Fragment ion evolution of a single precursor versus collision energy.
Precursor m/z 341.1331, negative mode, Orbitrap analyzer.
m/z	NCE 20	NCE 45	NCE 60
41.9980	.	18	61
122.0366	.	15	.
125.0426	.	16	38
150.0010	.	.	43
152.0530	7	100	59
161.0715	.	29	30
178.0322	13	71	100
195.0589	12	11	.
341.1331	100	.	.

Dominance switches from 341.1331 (C19H21N2O2S-) to 178.0322 (C9H8NOS-) across the collision energy range.
{"adduct": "[M-H]-", "fragments": "195.0589 C9H11N2OS-; 178.0322 C9H8NOS-; 152.0530 C8H10NS-; 150.0010 C7H4NOS-; 41.9980 CNO-", "formula": "C19H22N2O2S", "smiles": "CCC(C(=O)Nc1sc2c(c1C(N)=O)CCCC2)c1ccccc1"}
